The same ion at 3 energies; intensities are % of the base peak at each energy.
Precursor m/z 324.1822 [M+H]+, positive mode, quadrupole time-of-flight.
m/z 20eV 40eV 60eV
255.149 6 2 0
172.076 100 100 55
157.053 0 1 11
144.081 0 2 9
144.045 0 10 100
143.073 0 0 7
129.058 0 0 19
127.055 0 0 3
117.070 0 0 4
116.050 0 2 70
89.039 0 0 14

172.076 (C11H10NO+) rules the low-energy spectrum, and 144.045 (C9H6NO+) rules the high-energy one.
- Identify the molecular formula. C18H21N5O
- Structure, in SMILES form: CCn1cc(C(=O)N2CCCC2Cn2ccnn2)c2ccccc21
